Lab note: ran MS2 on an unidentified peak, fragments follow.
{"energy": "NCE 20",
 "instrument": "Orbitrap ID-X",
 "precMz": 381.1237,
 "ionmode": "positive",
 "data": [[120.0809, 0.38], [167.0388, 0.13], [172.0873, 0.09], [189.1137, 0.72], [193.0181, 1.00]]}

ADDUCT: [M+H]+
FORMULA: C17H16N8OS
GROUPS: urea; benzene ring; pyrazole; thiazole
SMILES: O=C(NCc1ccccc1Cn1cncn1)Nc1cn[nH]c1-c1nccs1
